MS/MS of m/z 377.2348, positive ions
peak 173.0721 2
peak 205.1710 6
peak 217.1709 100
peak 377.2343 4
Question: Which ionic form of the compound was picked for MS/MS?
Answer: [M+H]+
Question: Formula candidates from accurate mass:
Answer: C21H33N2O2P (-1.2 ppm), C23H28N4O (+3.2 ppm), C20H38ClO2P (-6.0 ppm); 36 CHNOPSFCl formulas within 10 ppm
Question: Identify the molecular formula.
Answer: C23H28N4O
Question: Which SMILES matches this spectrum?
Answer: c1ccccc1CN1CCN(CCc2nc3ccccc3c(=O)[nH]2)CC1(C)C
Question: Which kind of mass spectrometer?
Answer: Bruker timsTOF Pro 2
Question: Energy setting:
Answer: 20 eV
Question: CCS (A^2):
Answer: 196.5
